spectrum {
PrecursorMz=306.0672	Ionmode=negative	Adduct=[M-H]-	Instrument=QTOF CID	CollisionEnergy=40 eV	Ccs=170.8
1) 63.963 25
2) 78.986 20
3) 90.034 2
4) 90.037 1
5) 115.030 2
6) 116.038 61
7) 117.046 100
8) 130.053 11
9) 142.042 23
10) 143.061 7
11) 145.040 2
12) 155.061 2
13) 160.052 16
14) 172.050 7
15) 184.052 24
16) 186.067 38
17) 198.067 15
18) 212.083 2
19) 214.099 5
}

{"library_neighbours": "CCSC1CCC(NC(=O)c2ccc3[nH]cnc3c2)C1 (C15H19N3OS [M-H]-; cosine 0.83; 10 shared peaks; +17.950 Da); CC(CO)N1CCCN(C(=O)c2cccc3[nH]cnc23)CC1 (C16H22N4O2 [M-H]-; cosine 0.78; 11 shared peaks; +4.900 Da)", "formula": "C12H13N5O3S", "smiles": "n1cn(-c2cccc(C(=O)NC3CCS(=O)(=O)C3)c2)nn1"}
